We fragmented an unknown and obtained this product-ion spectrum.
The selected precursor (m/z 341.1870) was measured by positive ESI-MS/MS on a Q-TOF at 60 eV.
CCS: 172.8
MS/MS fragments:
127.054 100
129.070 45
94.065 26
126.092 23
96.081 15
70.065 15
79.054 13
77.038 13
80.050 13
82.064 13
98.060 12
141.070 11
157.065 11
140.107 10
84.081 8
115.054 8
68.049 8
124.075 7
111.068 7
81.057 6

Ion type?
[M+H]+
Neutral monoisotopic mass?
340.1787
Identify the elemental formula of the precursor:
C20H25N2O3+
Assign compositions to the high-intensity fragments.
129.070 C10H9+; 127.054 C10H7+; 94.065 C6H8N+
Identify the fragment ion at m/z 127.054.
C10H7+
Mass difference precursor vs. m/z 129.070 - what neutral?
C10H16N2O3
Characteristic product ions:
77.038 = phenyl
What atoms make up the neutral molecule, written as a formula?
C20H24N2O3
Index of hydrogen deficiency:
10
What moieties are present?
amide; tertiary amine; benzene ring; morpholine
Proposed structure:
O=C(COc1ccc2ccccc2c1)NCC1CN(C2CC2)CCO1
